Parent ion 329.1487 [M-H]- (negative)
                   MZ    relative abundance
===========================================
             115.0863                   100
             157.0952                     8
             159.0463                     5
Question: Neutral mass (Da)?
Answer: 330.1555
Question: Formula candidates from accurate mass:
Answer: C11H27FN4O2S2 (+0.1 ppm), C16H21F3N2O2 (+1.4 ppm), C13H25F3N2O2S (-8.8 ppm), C12H28Cl2N4O2 (-9.0 ppm), C15H23FN2O5 (-9.5 ppm); 45 CHNOPSFCl formulas within 10 ppm
Question: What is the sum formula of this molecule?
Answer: C16H21F3N2O2
Question: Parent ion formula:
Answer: C16H20F3N2O2-
Question: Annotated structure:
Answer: CC(=O)NC(C(=O)NCCc1ccc(C(F)(F)F)cc1)C(C)C
Question: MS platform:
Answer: Bruker timsTOF Pro 2
Question: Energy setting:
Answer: 60 eV
Question: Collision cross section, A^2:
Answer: 178.8
